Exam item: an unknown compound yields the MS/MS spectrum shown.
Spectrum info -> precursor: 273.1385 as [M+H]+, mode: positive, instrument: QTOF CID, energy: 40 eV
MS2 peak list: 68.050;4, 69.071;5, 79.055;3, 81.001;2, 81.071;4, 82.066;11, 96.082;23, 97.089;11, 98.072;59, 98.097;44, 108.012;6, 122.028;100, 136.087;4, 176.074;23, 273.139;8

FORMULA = C11H20N4O2S
GROUPS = sulfonamide; piperidine
SMILES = C(C1CCCN(S(C)(=O)=O)C1)n1nc(C)nc1C
